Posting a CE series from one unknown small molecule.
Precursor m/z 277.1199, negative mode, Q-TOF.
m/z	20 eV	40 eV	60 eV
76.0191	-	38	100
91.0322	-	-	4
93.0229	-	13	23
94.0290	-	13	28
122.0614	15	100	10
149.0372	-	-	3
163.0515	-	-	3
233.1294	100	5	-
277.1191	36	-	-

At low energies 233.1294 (C13H17N2O2-) dominates the spectrum; 76.0191 (C5H2N-) does so at high energies.
1. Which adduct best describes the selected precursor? [M-H]-
2. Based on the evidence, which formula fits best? C14H18N2O4
3. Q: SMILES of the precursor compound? CCOc1ccc(C(=O)N2CCCC(C(=O)O)C2)cn1
